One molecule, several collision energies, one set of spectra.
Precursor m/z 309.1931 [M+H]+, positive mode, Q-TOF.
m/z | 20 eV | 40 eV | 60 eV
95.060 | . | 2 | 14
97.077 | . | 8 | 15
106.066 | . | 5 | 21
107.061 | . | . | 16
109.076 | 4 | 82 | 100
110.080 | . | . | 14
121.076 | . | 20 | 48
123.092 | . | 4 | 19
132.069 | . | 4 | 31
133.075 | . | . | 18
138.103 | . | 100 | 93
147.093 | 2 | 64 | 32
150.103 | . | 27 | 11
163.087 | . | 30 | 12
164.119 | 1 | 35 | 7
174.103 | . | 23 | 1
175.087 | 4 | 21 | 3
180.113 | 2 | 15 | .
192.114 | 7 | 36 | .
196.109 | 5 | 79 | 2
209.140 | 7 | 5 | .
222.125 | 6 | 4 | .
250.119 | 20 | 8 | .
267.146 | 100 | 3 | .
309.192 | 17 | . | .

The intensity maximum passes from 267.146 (C12H19N4O3+) at low energy to 109.076 (C6H9N2+) at high energy.
FRAGMENTS: 267.146 C12H19N4O3+, 250.119 C12H16N3O3+, 196.109 C9H14N3O2+, 192.114 C10H14N3O+, 180.113 C9H14N3O+, 175.087 C10H11N2O+, 174.103 C10H12N3+, 164.119 C9H14N3+
FORMULA: C15H24N4O3
SMILES: Cc1c(C2CN(C(=O)COC(C)C)CC2C(N)=O)cnn1C
